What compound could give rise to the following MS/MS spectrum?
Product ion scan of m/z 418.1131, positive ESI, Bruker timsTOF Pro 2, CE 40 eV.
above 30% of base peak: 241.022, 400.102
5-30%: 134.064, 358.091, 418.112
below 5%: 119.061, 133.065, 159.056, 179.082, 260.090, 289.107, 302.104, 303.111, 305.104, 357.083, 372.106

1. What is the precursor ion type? [M+H]+
2. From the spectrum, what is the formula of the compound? C19H14F3N5O3
3. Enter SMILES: Cc1ccc(-c2n[nH]c(NC(=O)c3cccc(-c4noc(C(F)(F)F)n4)c3)c2C)o1
